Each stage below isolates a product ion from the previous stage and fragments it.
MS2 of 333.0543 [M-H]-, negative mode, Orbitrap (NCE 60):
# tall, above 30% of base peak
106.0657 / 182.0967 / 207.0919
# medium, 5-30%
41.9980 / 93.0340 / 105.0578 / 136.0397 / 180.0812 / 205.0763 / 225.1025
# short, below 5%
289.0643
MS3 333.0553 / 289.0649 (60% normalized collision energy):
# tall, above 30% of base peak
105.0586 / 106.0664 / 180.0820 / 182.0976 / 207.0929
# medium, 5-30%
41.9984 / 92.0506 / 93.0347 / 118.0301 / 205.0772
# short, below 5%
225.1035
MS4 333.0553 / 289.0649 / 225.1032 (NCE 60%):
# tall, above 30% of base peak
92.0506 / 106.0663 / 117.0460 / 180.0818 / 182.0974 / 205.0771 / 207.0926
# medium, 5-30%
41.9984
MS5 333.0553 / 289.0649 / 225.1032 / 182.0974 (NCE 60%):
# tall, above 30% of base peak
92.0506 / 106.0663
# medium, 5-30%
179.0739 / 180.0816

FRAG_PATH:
C15H13N2O5S-, minus CO2 gives C14H13N2O3S-
formula	C15H14N2O5S
smiles	Cc1cc(NS(=O)(=O)c2ccc(C(N)=O)cc2)ccc1C(=O)O
